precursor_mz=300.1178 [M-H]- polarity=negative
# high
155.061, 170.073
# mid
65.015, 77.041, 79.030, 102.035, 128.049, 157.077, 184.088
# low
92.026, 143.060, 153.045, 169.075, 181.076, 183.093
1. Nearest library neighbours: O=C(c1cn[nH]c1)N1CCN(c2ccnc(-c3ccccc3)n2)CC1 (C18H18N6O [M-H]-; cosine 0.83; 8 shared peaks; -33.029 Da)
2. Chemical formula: C16H19N3OS
3. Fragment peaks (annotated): 170.073 C10H8N3-, 157.077 C10H9N2-, 155.061 C10H7N2-
4. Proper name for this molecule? 4-{[(2-phenylpyrimidin-4-yl)amino]methyl}thian-4-ol
5. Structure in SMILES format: OC1(CNc2ccnc(-c3ccccc3)n2)CCSCC1
6. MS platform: Bruker timsTOF Pro 2
7. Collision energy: 60 eV
8. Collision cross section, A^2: 174.9
